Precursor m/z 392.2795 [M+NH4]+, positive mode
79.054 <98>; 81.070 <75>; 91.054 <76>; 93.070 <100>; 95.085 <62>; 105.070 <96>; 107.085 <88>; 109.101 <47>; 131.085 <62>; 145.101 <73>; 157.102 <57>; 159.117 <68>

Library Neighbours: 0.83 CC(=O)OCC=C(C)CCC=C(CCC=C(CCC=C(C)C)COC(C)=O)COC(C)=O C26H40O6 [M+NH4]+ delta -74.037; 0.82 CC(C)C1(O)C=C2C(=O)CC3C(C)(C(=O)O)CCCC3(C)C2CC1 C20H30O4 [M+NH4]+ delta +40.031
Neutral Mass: 374.2457
Formula: C23H34O4
Precursor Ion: C23H38NO4+
Np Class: Terpenoids; Steroids; Cardenolides
Smiles: CC12CCC(O)CC1CCC1C2CCC2(C)C(C3=CC(=O)OC3)CCC12O
Name: Uzarigenin
Reported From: Asclepias curassavica, Calotropis procera, among others
Instrument: Orbitrap ID-X
Collision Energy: NCE 60
